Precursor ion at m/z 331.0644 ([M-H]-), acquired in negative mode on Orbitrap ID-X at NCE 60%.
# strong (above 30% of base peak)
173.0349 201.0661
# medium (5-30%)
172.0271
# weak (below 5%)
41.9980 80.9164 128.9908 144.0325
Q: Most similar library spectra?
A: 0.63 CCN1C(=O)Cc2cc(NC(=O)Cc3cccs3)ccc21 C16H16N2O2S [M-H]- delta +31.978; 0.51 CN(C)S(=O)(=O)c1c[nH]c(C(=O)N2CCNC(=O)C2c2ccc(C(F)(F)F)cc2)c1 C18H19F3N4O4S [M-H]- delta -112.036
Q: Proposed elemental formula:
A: C17H14ClFN2O2
Q: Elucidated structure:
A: CCN1C(=O)Cc2cc(NC(=O)c3c(F)cccc3Cl)ccc21
